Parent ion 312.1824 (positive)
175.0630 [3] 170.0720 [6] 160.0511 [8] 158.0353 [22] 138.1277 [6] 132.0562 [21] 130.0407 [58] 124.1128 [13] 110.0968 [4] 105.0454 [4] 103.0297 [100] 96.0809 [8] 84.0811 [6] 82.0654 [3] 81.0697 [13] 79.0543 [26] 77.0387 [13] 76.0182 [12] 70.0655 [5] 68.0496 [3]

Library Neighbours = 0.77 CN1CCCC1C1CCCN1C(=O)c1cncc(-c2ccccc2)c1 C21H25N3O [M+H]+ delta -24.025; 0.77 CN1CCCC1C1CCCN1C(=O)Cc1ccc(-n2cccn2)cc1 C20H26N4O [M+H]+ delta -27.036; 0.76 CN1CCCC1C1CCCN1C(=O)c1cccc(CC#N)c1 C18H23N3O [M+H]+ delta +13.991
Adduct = [M+H]+
Neutral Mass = 311.1746
Formula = C17H21N5O
Precursor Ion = C17H22N5O+
Smiles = O=C(NCC1CCCCN1C1CC1)c1cnc2nccnc2c1
Instrument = Bruker timsTOF Pro 2
Collision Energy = 60 eV
Ccs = 178.3
